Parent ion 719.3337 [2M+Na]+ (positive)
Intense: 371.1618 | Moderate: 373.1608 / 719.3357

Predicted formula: C15H28N2O5S
Write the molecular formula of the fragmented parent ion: C30H56N4NaO10S2+
Instrument: Bruker timsTOF Pro 2
CE: 20 eV
Collision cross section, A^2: 269.5
